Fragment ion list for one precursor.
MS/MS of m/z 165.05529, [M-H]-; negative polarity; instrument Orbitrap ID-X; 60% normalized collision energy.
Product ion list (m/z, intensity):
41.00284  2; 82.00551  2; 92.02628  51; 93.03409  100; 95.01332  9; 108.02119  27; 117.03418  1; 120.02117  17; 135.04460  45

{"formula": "C9H10O3", "groups": "ketone, phenol, alcohol, benzene ring", "smiles": "O=C(CCO)c1ccc(O)cc1", "name": "3,4'-Dihydroxypropiophenone"}
